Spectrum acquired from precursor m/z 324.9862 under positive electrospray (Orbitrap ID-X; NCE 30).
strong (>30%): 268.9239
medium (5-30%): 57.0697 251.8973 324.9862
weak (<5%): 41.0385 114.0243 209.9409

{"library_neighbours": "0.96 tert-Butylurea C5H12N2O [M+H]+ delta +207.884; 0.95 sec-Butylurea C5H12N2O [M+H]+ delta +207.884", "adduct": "[M+H]+", "formula": "C9H13IN2OS", "fragments": "268.9239 C5H6IN2OS+; 251.8973 C5H3INOS+; 57.0697 C4H9+", "smiles": "CCCCSc1nc(=O)c(I)c(C)[nH]1"}
